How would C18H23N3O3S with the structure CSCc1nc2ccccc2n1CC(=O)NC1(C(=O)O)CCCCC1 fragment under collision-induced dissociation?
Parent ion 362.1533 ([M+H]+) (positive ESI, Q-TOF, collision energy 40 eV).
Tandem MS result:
+++ (above 30% of base peak): 131.0608 [C8H7N2+],188.0822 [C10H10N3O+]
++ (5-30%): 81.0705 [C6H9+],110.0968 [C7H12N+],145.0765 [C9H9N2+],146.0843 [C9H10N2+],160.0874 [C9H10N3+],171.0560 [C10H7N2O+],236.0864 [C11H14N3OS+],240.1500 [C15H18N3+],268.1453 [C16H18N3O+],314.1507 [C17H20N3O3+],316.1488 [C17H22N3OS+],362.1541 [C18H24N3O3S+]
+ (below 5%): 161.0713 [C9H9N2O+],170.0722 [C10H8N3+],260.1034 [C13H14N3O3+],270.1604 [C16H20N3O+]
